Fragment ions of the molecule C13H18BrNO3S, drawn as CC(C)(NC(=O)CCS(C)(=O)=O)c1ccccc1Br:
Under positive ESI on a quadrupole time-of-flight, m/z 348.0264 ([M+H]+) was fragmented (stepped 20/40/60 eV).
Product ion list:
strong (>30%): 135.0115 152.0385 168.9655 196.9971
medium (5-30%): 73.0284 89.0382 90.0465 117.0702
Ion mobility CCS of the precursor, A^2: 164.9
